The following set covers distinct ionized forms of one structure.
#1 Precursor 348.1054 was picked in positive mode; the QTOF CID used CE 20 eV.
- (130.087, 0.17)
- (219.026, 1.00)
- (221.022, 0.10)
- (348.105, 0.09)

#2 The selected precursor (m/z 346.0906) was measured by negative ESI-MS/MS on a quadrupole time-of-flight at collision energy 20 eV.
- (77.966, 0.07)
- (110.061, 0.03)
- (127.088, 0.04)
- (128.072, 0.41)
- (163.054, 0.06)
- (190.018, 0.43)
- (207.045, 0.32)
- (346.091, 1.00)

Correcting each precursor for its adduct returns 347.0981 from 348.1054 as [M+H]+, 347.0979 from 346.0906 as [M-H]-.
Formula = C13H21N3O4S2
Fragments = from the [M-H]- precursor, 207.045 C6H11N2O4S-; 190.018 C6H8NO4S-; 163.054 C5H11N2O2S-; 128.072 C6H10NO2-; 77.966 NO2S-
Smiles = CCc1cnc(CCNS(=O)(=O)N2CCCC(C(=O)O)C2)s1
Name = 1-{[2-(5-ethyl-1,3-thiazol-2-yl)ethyl]sulfamoyl}piperidine-3-carboxylic acid
